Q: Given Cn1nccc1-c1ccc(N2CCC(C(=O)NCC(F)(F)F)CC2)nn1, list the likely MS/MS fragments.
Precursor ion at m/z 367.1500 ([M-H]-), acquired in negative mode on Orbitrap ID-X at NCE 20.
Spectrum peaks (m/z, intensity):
strong (>30%): 367.150
medium (5-30%): 174.078 192.064 268.120 347.144
